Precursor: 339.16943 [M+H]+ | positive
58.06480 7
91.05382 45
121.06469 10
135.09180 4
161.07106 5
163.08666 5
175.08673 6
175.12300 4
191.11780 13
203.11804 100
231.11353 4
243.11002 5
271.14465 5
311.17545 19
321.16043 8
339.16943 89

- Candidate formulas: C12H26N4O5S (-0.7 ppm), C8H22F4N8S (-0.8 ppm), C20H22N2O3 (-2.6 ppm), C18H21F3N2O (+4.6 ppm); 23 CHNOPSFCl formulas within 5 ppm
- Best-fit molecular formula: C20H22N2O3
- Fragment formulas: 321.16043 C20H21N2O2+, 311.17545 C19H23N2O2+, 203.11804 C12H15N2O+, 191.11780 C11H15N2O+, 175.08673 C10H11N2O+, 121.06469 C8H9O+, 91.05382 C7H7+, 58.06480 C3H8N+
- Structure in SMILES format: Cc1cccc(OCC(=O)Nc2cccc(NC(=O)C3CC3)c2C)c1
- Which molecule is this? N-(2-methyl-3-{[(3-methylphenoxy)acetyl]amino}phenyl)cyclopropanecarboxamide
- Which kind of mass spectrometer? Orbitrap ID-X
- Which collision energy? 20% (normalized)
